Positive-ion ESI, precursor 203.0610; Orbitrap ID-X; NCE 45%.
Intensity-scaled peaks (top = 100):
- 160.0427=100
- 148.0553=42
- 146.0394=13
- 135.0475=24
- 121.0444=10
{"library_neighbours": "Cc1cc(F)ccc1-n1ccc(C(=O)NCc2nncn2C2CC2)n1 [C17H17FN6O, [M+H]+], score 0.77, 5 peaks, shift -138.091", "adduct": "[M+H-H2O]+", "candidate_formulas": "C8H13ClF4 (+0.4 ppm), C6H10ClFN6 (+1.5 ppm), C11H9FN2O2 (-2.4 ppm), C12H13O2P (-4.7 ppm); 5 CHNOPSFCl formulas within 5 ppm", "formula": "C11H9FN2O2", "smiles": "Cc1cc(F)ccc1-n1ccc(C(=O)O)n1"}
